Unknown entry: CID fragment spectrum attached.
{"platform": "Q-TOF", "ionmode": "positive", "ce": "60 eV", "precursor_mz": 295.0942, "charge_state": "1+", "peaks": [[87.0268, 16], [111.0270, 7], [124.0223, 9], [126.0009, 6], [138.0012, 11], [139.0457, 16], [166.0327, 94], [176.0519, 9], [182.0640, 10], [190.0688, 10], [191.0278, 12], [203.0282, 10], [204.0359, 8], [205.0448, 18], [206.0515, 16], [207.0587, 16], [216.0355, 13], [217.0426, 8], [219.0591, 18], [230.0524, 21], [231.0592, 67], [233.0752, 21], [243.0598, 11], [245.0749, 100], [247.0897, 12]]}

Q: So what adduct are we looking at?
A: [M+H]+
Q: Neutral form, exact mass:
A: 294.0861
Q: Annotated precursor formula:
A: C14H19N2OS2+
Q: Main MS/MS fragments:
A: 245.0749 C13H13N2OS+; 233.0752 C12H13N2OS+; 231.0592 C12H11N2OS+; 230.0524 C12H10N2OS+; 219.0591 C11H11N2OS+
Q: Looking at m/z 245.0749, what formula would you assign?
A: C13H13N2OS+
Q: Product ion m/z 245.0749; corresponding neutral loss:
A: CH6S
Q: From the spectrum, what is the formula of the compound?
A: C14H18N2OS2
Q: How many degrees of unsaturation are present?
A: 7
Q: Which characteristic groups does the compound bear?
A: thioether, thiophene, pyrimidine
Q: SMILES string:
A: S1CCCC1c1nc2sc(C(C)(C)C)cc2c(=O)[nH]1
